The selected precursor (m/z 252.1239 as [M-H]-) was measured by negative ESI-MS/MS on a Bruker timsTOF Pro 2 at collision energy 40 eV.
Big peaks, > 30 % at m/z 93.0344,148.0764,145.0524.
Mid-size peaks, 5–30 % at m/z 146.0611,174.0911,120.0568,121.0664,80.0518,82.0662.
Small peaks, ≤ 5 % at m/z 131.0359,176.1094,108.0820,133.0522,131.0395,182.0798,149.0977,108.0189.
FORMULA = C13H19NO4
SMILES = COCC1(C(=O)O)CCCN1C(=O)C=C1CCC1
NAME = 1-(2-cyclobutylideneacetyl)-2-(methoxymethyl)pyrrolidine-2-carboxylic acid
